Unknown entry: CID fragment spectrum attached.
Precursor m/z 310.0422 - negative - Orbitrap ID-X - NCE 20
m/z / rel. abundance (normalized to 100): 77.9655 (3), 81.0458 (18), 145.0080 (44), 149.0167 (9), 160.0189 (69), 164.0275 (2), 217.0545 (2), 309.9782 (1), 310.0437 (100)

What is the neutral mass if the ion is [M-H]-? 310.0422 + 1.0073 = 311.0495 Da.
Elemental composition C13H14ClN3O2S (-0.2 ppm, RDBE 8), picked from 38 formulas within 5 ppm.
Working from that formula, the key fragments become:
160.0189 C4H6N3O2S-, loss of C9H7Cl
149.0167 C9H6Cl-, loss of C4H7N3O2S
145.0080 C4H5N2O2S-, loss of C9H8ClN
81.0458 C4H5N2-, loss of C9H8ClNO2S
Bond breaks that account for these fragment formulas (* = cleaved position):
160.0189 *NS(=O)(=O)c1cnn(C)c1
149.0167 *C1CCc2c(Cl)cccc21
145.0080 *S(=O)(=O)c1cnn(C)c1
81.0458 *c1cnn(C)c1
Match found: C13H14ClN3O2S / Cn1cc(S(=O)(=O)NC2CCc3c(Cl)cccc32)cn1
